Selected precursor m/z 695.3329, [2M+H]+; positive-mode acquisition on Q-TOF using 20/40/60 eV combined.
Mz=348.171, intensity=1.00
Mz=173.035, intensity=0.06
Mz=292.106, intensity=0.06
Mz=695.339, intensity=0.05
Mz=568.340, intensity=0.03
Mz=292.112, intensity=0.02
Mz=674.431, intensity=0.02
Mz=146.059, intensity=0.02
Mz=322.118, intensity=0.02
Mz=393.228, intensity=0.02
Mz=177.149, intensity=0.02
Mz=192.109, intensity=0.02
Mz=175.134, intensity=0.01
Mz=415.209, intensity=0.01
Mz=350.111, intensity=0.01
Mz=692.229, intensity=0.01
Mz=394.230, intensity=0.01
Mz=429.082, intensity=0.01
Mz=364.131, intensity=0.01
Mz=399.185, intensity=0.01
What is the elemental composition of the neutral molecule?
C21H21N3O2
What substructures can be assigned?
amide; benzene ring
Top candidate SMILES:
CC(C)(C)c1ccc2c(c1)CCN2C(=O)c1n[nH]c(=O)c2ccccc12
